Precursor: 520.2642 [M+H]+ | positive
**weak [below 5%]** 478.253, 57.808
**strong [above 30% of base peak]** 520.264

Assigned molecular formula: C25H32F3N7O2
Which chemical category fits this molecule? Phenylpiperidines
Putative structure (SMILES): CC(=O)N1CCN(CCOc2ccc(C3CCN(C4=Nn5c(nnc5C(F)(F)F)CC4)CC3)cc2)CC1
Instrument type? Orbitrap ID-X
Collision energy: 20% (normalized)
